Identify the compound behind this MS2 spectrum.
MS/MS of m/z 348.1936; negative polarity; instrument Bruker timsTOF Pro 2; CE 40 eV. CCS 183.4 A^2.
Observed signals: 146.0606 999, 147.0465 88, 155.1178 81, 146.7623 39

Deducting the [M+HCOO]- adduct from the precursor gives 348.1936 - 44.9982 = 303.1954 Da.
Got 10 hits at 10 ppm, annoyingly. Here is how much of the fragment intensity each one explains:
C10H25N9S +0.1 ppm, 14%
C14H26FN3O3 -1.4 ppm, 14%
C17H25N3O2 +2.4 ppm, 97%
C10H22FN9O +7.5 ppm, 14%
Final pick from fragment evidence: C17H25N3O2, at +2.4 ppm, RDBE 7.
Sub-formulas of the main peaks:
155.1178 C8H15N2O-, loss of C10H11NO3
146.0606 C9H8NO-, loss of C9H18N2O3
Fragment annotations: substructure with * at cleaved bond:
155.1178 *NC(=O)NCCC1CCCC1
146.0606 *CCc1cccc(C(N)=O)c1
Taken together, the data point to NC(=O)c1cccc(CCNC(=O)NCCC2CCCC2)c1 (C17H25N3O2).
